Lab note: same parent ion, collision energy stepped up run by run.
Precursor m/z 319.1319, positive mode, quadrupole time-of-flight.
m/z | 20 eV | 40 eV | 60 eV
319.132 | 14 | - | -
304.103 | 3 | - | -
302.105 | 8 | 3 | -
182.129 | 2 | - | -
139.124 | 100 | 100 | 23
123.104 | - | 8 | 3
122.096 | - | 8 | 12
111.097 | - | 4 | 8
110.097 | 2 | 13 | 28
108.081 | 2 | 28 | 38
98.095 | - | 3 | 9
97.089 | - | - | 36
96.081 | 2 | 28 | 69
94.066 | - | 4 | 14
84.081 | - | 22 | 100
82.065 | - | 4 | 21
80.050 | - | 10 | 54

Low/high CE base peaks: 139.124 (C8H15N2+) / 84.081 (C5H10N+).
1. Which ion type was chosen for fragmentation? [M+H]+
2. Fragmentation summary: 139.124 C8H15N2+; 122.096 C8H12N+; 110.097 C7H12N+; 108.081 C7H10N+; 97.089 C6H11N+; 96.081 C6H10N+; 94.066 C6H8N+; 84.081 C5H10N+
3. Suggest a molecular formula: C16H19ClN4O
4. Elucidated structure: Clc1cccc(-c2noc(CN3CCCC34CCNC4)n2)c1
5. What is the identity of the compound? 1-{[3-(3-chlorophenyl)-1,2,4-oxadiazol-5-yl]methyl}-1,7-diazaspiro[4.4]nonane
